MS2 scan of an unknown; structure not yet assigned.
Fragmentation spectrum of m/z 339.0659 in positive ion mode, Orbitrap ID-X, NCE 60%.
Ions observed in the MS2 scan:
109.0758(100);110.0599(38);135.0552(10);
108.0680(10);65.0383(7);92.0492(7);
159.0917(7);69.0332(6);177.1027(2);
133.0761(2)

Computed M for [M+H]+: 339.0659 - 1.0073 = 338.0586
60 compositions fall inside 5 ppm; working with C16H16Cl2N2O2 (-0.8 ppm; RDBE 9).
So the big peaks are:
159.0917 C10H11N2+, loss of C6H6Cl2O2
135.0552 C7H7N2O+, loss of C9H10Cl2O
109.0758 C6H9N2+, loss of C10H8Cl2O2
108.0680 C6H8N2+, loss of C10H9Cl2O2
92.0492 C6H6N+, loss of C10H11Cl2NO2
69.0332 C4H5O+, loss of C12H12Cl2N2O
Bond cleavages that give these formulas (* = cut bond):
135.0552 *C(=O)Nc1ccc(C)cn1
109.0758 *Nc1ccc(C)cn1
108.0680 *Nc1ccc(C)cn1
92.0492 *c1ccc(C)cn1
ID: Cc1ccc(NC(=O)CCCOc2ccc(Cl)cc2Cl)nc1  FORMULA: C16H16Cl2N2O2
